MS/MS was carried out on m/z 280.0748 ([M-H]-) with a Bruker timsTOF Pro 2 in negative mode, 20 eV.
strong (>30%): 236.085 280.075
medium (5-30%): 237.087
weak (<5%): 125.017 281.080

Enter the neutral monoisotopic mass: 281.0819. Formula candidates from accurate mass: C14H16ClNO3 (+0.7 ppm), C10H17F2N3S2 (-4.0 ppm), C12H15ClF3NO (+9.4 ppm); 31 CHNOPSFCl formulas within 10 ppm. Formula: C14H16ClNO3. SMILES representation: Cc1ccc(C(=O)N2CCCC(C(=O)O)C2)cc1Cl. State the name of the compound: 1-(3-chloro-4-methylbenzoyl)piperidine-3-carboxylic acid.
